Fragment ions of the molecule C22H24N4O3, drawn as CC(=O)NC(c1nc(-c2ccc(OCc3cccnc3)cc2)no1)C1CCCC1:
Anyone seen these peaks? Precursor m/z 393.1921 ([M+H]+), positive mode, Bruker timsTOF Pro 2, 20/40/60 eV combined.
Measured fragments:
81.070 (214, C6H9+), 92.050 (105, C6H6N+), 93.058 (660, C6H7N+), 98.097 (999, C6H12N+), 140.107 (982, C8H14NO+), 168.102 (81), 226.098 (796, C13H12N3O+), 393.192 (158, C22H25N4O3+)
Ion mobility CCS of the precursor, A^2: 192.2
